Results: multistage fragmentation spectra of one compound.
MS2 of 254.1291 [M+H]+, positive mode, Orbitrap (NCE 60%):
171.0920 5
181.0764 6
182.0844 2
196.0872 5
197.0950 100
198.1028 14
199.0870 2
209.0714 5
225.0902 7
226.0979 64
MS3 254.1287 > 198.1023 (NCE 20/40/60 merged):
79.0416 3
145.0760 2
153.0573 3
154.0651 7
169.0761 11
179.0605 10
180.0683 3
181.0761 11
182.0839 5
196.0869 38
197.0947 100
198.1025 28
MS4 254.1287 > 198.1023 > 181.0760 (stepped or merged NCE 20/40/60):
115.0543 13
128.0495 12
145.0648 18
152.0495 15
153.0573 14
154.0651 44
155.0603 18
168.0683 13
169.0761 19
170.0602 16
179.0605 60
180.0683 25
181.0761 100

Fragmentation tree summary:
C15H16N3O+ -(C3H4O)-> C12H12N3+ -(H3N)-> C12H9N2+
- Molecular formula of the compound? C15H15N3O
- Which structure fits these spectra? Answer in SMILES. CCOc1ccc2nc3cc(N)ccc3c(N)c2c1
- Compound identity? Ethacridine
